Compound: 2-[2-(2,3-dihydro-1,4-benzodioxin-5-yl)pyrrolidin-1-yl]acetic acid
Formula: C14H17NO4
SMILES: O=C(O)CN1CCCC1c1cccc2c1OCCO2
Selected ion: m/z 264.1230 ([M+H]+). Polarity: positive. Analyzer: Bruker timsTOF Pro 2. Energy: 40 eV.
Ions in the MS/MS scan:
91.0542 (17)  105.0702 (19)  115.0544 (30)  117.0703 (68)
118.0417 (24)  129.0704 (11)  133.0652 (31)  145.0654 (30)
146.0724 (18)  149.0603 (40)  174.0684 (85)  189.0920 (100)
CCS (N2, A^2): 154.6
